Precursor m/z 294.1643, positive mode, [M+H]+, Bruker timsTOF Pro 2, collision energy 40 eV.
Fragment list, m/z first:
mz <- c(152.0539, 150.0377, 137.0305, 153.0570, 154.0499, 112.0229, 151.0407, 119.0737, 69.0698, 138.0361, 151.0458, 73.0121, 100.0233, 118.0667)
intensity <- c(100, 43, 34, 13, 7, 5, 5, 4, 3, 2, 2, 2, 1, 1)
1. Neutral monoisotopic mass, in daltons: 293.1562
2. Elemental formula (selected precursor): C15H24N3OS+
3. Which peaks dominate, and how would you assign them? 152.0539 C8H10NS+; 150.0377 C8H8NS+; 137.0305 C7H7NS+; 112.0229 C5H6NS+
4. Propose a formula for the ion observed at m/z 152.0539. C8H10NS+
5. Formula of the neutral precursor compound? C15H23N3OS
6. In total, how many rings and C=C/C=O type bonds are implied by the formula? 6
7. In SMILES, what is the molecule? Cc1cnc(C(NC(=O)N(C)C(C)C2CC2)C2CC2)s1
